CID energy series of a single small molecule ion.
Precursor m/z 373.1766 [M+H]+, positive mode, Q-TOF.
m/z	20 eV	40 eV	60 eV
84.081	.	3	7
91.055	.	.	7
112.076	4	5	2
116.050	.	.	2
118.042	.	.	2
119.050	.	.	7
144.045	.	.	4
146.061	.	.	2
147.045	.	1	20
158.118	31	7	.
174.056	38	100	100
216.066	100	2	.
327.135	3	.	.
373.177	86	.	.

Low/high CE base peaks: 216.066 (C12H10NO3+) / 174.056 (C10H8NO2+).
Question: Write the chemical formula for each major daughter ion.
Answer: 216.066 C12H10NO3+, 174.056 C10H8NO2+, 158.118 C8H16NO2+, 147.045 C9H7O2+
Question: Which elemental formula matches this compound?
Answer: C20H24N2O5
Question: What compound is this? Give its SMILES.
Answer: CCOC(=O)C1CCCN(C(=O)CCN2C(=O)c3ccc(C)cc3C2=O)C1
Question: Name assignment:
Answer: ethyl 1-[3-(5-methyl-1,3-dioxo-2,3-dihydro-1H-isoindol-2-yl)propanoyl]piperidine-3-carboxylate
